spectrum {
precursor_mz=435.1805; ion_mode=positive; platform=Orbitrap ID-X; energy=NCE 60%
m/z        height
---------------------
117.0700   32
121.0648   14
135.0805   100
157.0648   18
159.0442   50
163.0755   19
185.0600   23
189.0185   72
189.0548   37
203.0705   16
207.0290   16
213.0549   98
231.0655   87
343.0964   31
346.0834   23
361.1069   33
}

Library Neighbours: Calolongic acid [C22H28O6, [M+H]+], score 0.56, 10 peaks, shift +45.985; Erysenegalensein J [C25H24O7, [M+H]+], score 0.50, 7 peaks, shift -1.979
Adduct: [M+H]+
Neutral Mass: 434.1729
Candidate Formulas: C17H28FN4O6P (+0.4 ppm), C16H30ClF3N4O2S (+0.5 ppm), C26H26O6 (+0.7 ppm), C11H25ClF6N8O (-2.7 ppm); 98 CHNOPSFCl formulas within 5 ppm
Formula: C26H26O6
Fragments: 361.1069 C22H17O5+, 343.0964 C22H15O4+, 213.0549 C13H9O3+
Rdbe: 14
Smiles: COc1cc(O)ccc1-c1coc2c(CC=C(C)C)c3c(c(O)c2c1=O)C=CC(C)(C)O3
Name: 3-(2-Methoxy-4-hydroxyphenyl)-5-hydroxy-8,8-dimethyl-10-prenyl-4H,8H-benzo[1,2-b:5,4-b']dipyran-4-one
